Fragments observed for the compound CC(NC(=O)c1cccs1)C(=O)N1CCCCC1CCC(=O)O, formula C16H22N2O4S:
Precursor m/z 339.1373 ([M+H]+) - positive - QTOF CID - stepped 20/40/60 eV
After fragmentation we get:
peak_mz:
81.0706, 82.9957, 95.0862, 110.9903, 122.0969, 123.0811, 140.1074, 154.0324, 158.1181, 182.0273
relative abundance:
2, 2, 2, 100, 5, 2, 29, 22, 97, 14
label:
C6H9+, C4H3S+, C7H11+, C5H3OS+, C8H12N+, C8H11O+, C8H14NO+, C7H8NOS+, C8H16NO2+, C8H8NO2S+
